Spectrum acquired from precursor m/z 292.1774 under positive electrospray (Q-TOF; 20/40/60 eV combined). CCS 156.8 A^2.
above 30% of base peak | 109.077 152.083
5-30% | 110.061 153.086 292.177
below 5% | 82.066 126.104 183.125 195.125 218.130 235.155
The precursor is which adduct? [M+H]+
Give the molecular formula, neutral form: C14H21N5O2
Any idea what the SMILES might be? Cc1noc(C)c1CN(C)C(=O)NCCc1cnn(C)c1
